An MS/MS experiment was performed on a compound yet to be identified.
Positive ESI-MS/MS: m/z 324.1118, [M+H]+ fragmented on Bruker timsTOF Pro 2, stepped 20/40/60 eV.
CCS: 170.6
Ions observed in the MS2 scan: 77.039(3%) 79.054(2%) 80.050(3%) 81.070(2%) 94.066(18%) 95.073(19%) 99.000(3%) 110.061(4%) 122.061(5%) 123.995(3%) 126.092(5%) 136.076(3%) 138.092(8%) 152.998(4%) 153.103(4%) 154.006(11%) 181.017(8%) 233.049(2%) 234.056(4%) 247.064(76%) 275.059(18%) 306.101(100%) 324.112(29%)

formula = C15H18ClN3O3
smiles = CNC(=O)CC1(O)CCCN(c2noc3ccc(Cl)cc23)C1
name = 2-[1-(5-chloro-1,2-benzoxazol-3-yl)-3-hydroxypiperidin-3-yl]-N-methylacetamide
